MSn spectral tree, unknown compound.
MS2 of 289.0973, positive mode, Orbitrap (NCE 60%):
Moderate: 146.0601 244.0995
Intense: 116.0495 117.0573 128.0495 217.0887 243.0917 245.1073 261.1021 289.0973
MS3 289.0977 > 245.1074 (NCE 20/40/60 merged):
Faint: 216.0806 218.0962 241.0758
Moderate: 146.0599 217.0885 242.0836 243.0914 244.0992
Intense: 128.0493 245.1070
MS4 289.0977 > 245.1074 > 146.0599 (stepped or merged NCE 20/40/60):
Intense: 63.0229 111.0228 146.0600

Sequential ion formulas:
C18H13N2O2+ -(CO2)-> C17H13N2+
{"adduct": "[M+H]+", "formula": "C18H12N2O2", "smiles": "O=C(O)c1cc(-c2c[nH]c3ccccc23)nc2ccccc12"}
